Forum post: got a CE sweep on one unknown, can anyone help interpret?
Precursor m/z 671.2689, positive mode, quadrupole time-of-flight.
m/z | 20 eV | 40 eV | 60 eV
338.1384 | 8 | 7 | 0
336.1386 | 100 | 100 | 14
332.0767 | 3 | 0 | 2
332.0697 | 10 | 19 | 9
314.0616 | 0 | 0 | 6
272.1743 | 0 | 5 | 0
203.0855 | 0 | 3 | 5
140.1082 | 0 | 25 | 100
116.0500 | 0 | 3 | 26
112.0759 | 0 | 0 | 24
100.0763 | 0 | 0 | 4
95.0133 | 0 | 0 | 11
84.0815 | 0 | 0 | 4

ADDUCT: [2M+H]+
FRAGMENTS: 140.1082 C8H14NO+; 116.0500 C8H6N+; 112.0759 C6H10NO+
FORMULA: C16H21N3O3S
NAME: 1-(3-cyanophenyl)-N-[3-(2-oxopiperidin-1-yl)propyl]methanesulfonamide
SMILES: N#Cc1cccc(CS(=O)(=O)NCCCN2CCCCC2=O)c1
